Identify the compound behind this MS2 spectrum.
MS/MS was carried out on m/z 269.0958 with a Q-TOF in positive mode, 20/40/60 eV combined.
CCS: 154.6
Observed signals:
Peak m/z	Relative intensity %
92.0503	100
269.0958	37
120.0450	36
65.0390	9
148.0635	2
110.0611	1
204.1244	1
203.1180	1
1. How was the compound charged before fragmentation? [M+H]+
2. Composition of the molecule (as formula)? C12H16N2O3S
3. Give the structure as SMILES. Cc1cccc(C(=O)N(C)C2CCS(=O)(=O)C2)n1
